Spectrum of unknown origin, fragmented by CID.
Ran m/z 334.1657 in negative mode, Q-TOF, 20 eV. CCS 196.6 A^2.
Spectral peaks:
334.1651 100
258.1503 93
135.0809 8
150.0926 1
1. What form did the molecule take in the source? [M-H]-
2. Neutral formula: C18H25NO5
3. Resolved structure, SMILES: COCC1(C(=O)O)CCN(C(=O)C(C)c2cccc(OC)c2)CC1
